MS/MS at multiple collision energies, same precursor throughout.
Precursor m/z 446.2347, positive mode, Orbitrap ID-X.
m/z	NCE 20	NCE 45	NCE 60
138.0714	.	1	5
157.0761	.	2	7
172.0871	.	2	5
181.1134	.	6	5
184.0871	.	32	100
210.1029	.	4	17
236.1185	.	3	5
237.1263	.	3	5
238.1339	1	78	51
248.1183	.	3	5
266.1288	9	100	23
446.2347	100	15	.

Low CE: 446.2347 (C26H29FN5O+) most intense. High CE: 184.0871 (C11H10N3+) most intense.
{"adduct": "[M+H]+", "formula": "C26H28FN5O", "smiles": "O=C(C1CCN(c2ccc(-c3ccccc3)nn2)CC1)N1CCN(c2ccccc2F)CC1"}
